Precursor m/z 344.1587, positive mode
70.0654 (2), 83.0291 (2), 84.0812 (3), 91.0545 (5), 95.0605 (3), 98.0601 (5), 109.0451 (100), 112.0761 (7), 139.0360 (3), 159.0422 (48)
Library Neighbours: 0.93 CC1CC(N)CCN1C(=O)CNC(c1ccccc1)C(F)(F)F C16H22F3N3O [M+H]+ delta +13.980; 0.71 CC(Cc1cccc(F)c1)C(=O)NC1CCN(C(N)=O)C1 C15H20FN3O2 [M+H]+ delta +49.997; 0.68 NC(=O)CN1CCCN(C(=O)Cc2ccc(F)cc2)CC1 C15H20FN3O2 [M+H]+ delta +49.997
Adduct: [M+H]+
Neutral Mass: 343.1508
Formula: C16H20F3N3O2
Fragments: 159.0422 C8H6F3+; 112.0761 C6H10NO+; 98.0601 C5H8NO+; 91.0545 C7H7+
Diagnostic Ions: 91.0545 = benzyl/tropylium, 84.0812 = tetrahydropyridinium (piperidine type)
Smiles: CN1CC(NC(=O)CNC(c2ccccc2)C(F)(F)F)CCC1=O
Instrument: Bruker timsTOF Pro 2
Collision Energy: 60 eV
Ccs: 176.6
